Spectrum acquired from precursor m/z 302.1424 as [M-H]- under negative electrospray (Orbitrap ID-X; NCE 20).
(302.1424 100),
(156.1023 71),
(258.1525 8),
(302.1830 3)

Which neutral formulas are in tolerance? C17H22ClN3 (-1.8 ppm), C14H25NO4S (-2.5 ppm), C18H17N5 (+4.2 ppm), C10H18F5N5 (+4.7 ppm); 11 CHNOPSFCl formulas within 5 ppm
Determine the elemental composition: C14H25NO4S
Name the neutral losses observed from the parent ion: CO2 (carbon dioxide) to 258.1525
Report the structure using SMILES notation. O=C(O)CCC1CCCN(S(=O)(=O)CCC2CCC2)C1
